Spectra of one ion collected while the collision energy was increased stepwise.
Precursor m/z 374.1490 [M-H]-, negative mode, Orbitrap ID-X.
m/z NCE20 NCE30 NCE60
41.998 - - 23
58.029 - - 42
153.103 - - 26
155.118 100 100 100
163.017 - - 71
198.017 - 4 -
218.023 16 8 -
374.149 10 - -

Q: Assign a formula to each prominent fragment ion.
218.023 C9H4F4NO-; 163.017 C7H3F4-; 155.118 C8H15N2O-; 153.103 C8H13N2O-; 58.029 C2H4NO-; 41.998 CNO-
Determine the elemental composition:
C17H21F4N3O2
Assigned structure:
CC(=O)NCC1CCN(C(=O)NCc2ccc(F)cc2C(F)(F)F)CC1
